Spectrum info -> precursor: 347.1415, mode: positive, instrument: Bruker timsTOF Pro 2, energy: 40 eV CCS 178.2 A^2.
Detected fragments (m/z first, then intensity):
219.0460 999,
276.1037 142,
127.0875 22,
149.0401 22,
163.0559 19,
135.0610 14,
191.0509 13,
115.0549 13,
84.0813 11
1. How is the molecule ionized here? [M+H]+
2. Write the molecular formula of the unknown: C18H19FN2O4
3. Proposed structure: CC1C(=O)NCCCN1C(=O)c1ccc(COc2ccc(F)cc2)o1
4. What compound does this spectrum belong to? 4-{5-[(4-fluorophenoxy)methyl]furan-2-carbonyl}-3-methyl-1,4-diazepan-2-one
